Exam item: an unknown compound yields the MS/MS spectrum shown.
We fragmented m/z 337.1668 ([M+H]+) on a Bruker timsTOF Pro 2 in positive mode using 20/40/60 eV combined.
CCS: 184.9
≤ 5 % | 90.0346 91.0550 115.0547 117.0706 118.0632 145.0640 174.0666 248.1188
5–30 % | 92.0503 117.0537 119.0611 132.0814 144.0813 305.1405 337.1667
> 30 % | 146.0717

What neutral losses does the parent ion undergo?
CH4O (methanol) to 305.1405
What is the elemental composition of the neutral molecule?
C19H20N4O2
Suggested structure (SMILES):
C(=O)(Cn1ncc2cc(C)cnc21)N1CC(OC)(c2ccccc2)C1
